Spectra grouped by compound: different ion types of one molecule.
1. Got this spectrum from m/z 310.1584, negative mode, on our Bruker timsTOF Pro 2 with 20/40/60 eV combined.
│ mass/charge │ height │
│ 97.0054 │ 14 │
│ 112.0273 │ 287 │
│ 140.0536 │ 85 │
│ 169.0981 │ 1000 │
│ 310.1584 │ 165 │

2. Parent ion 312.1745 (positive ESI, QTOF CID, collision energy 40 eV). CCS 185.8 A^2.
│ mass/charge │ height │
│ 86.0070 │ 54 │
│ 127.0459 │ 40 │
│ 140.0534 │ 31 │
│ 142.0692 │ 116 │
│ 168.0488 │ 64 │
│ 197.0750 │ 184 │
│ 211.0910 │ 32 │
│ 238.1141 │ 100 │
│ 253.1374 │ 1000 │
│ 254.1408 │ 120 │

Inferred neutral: 311.1657 from 310.1584 as [M-H]-, 311.1672 from 312.1745 as [M+H]+
Formula	C15H25N3O2S
Fragments	from the [M-H]- precursor, 169.0981 C8H13N2O2-; 140.0536 C7H10NS-; 112.0273 C4H4N2O2-
Name	2-[(2-tert-butyl-1,3-thiazol-5-yl)formamido]-N,4-dimethylpentanamide
Smiles	CC(C)(C)c1ncc(C(=O)NC(CC(C)C)C(=O)NC)s1
